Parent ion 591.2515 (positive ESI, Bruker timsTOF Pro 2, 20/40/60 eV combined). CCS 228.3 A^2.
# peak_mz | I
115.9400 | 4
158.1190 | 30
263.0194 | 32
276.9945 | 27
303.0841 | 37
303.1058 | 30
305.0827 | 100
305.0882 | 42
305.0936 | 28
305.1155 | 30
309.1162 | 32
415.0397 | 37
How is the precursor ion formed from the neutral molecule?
[2M+Na]+
Calc. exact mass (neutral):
284.1307
Best-fit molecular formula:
C12H20N4O2S
Suggested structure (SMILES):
CNC(=O)C(NC(=O)c1c(C)nsc1NC)C(C)C
